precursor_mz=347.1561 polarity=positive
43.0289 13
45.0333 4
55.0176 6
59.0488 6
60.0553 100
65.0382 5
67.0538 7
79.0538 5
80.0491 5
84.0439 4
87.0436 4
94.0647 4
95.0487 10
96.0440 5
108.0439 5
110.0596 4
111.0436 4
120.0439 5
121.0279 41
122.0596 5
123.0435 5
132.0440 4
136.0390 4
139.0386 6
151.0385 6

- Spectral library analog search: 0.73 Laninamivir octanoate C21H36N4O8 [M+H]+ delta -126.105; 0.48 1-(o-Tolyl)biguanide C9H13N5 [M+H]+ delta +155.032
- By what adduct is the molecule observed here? [M+H]+
- Composition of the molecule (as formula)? C13H22N4O7
- Assign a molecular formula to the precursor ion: C13H23N4O7+
- Give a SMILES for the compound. COC(C(O)CO)C1OC(C(=O)O)=CC(N=C(N)N)C1NC(C)=O
- Identity: Laninamivir
- Instrument: Orbitrap ID-X
- Which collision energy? 60% (normalized)
